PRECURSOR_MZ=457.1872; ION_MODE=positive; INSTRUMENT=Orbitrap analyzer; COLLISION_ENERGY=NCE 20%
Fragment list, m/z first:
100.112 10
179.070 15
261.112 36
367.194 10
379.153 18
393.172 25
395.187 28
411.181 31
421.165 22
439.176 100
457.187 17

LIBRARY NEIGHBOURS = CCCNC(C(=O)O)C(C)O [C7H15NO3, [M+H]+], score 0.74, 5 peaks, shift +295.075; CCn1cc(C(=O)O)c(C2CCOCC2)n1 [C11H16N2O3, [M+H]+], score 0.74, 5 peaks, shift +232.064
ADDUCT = [M+H]+
FORMULA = C25H28O8
NEUTRAL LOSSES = H2O (water) to 439.176, H4O2 (two waters) to 421.165, CH2O2 (formic acid (or H2O + CO)) to 411.181
CLASS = 1,4-dioxepanes
SMILES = C=C1C2(C)CC3C4(C)OC(C5OC56C4=CC(=O)OC6(C)C)C3(C)C13C(=O)OC(C)C3(O)C2=O
